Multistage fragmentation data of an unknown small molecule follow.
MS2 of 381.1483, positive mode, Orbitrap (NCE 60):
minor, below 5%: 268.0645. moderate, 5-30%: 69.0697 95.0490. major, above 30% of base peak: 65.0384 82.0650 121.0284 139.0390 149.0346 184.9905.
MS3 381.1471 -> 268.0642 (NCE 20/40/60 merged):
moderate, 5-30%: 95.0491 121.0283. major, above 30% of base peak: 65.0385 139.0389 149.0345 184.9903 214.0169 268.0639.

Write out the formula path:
C18H25N2O5S+ -(C6H11NO)-> C12H14NO4S+
{"adduct": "[M+H]+", "formula": "C18H24N2O5S", "smiles": "C=CCC(C)NC(=O)C1CCN(S(=O)(=O)c2ccc(C(=O)O)cc2)CC1"}
